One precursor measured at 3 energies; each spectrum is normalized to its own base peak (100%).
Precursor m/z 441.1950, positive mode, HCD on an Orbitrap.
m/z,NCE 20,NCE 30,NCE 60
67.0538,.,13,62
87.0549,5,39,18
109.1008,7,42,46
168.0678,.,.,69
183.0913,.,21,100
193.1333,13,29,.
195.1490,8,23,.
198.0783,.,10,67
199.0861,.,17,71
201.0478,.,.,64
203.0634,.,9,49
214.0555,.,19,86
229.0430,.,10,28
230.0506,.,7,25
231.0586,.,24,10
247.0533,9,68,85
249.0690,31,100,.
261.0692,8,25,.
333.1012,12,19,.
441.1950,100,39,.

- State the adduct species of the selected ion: [M+H]+
- Fragment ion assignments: 333.1012 C15H17N4O3S+, 261.0692 C13H13N2O2S+, 249.0690 C12H13N2O2S+, 247.0533 C12H11N2O2S+, 231.0586 C12H11N2OS+, 230.0506 C12H10N2OS+, 229.0430 C12H9N2OS+, 214.0555 C12H10N2S+
- Molecular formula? C23H28N4O3S
- Tentative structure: O=S1(=O)c2cccnc2N(c2ccc(C)cc2)CN1CC(=O)NCCC1=CCCCC1
